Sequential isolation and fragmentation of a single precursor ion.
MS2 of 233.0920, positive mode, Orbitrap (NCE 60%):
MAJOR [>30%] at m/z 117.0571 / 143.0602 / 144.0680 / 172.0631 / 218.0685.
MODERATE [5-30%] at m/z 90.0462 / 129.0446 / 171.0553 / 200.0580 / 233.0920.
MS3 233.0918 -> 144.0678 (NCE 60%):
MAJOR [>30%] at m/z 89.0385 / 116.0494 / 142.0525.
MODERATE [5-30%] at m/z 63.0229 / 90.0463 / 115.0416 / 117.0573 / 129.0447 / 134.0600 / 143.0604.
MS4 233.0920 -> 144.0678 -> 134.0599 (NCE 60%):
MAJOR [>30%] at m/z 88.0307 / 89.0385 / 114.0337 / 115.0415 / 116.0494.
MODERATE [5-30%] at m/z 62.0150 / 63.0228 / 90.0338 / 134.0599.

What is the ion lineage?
C12H13N2O3+ -(C3H5O3)-> C9H8N2+
Adduct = [M+H]+
Formula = C12H12N2O3
Smiles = COc1ccc(C)cc1-n1cnc(C(=O)O)c1
